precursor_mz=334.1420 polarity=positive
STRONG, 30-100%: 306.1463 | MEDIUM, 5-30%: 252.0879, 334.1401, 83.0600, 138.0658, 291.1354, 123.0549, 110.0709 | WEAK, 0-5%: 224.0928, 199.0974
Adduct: [M+NH4]+
Neutral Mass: 316.1093
Formula: C13H20N2O5S
Smiles: CCC1(NC(=O)c2cc(S(N)(=O)=O)c(C)o2)CCOCC1
Instrument: Orbitrap ID-X
Collision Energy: NCE 15
